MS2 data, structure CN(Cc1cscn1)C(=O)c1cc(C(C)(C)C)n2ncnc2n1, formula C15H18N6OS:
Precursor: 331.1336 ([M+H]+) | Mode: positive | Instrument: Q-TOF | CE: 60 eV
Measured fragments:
70.995 | 76; 98.007 | 100; 99.000 | 10; 111.001 | 5; 119.036 | 5; 151.006 | 14; 175.099 | 5; 204.089 | 7; 220.028 | 5.
CCS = 178.8
